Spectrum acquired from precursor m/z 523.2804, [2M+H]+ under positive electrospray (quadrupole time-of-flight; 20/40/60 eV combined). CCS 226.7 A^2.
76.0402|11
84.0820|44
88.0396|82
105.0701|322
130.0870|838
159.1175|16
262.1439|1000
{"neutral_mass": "261.1365", "formula": "C15H19NO3", "smiles": "Cc1ccc(CC(=O)N(CC(=O)O)C2CCC2)cc1"}
